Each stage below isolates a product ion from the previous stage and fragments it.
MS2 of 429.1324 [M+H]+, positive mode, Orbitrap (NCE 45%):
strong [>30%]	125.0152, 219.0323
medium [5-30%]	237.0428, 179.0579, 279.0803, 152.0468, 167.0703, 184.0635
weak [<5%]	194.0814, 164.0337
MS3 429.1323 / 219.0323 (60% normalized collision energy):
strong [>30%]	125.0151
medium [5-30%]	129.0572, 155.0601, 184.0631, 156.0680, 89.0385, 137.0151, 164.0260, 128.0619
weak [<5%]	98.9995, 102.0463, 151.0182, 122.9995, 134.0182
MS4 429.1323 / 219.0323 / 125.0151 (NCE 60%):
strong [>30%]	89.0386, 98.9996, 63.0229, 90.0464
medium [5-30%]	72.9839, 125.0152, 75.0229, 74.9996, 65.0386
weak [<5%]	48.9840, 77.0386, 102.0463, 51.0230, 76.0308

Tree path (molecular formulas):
C21H22ClN4O4+, minus C10H14N2O3 gives C11H8ClN2O+, minus C4H2N2O gives C7H6Cl+
FORMULA: C21H21ClN4O4
SMILES: COc1c(OC)ccc(C=NNC(=O)c2ccn(Cc3ccc(Cl)cc3)n2)c1OC
